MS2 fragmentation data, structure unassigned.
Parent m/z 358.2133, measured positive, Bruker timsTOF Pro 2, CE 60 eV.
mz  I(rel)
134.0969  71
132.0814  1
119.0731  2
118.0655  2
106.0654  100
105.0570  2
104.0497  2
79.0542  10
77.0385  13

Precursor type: [M+H]+
Mass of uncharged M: 357.2052
Precursor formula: C20H28N3O3+
Fragmentation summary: 134.0969 C9H12N+, 106.0654 C7H8N+, 79.0542 C6H7+, 77.0385 C6H5+
Propose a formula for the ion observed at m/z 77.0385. C6H5+
Which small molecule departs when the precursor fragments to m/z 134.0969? C11H16N2O3
Peaks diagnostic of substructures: 77.0385 = phenyl
Predicted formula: C20H27N3O3
What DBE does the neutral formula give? 9
Key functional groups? amide, imide, aniline nitrogen, benzene ring
SMILES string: CCN(CC(=O)NC1CCC(N2C(=O)CCC2=O)CC1)c1ccccc1
